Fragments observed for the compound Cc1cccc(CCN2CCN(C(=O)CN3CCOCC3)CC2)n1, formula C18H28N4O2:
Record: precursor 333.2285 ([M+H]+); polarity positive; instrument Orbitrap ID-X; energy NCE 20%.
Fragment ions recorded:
98.060 39 C5H8NO+
100.076 613 C5H10NO+
110.071 26 C5H8N3+
120.081 35 C8H10N+
218.165 59 C13H20N3+
226.155 492 C11H20N3O2+
315.218 34 C18H27N4O+
333.229 999 C18H29N4O2+
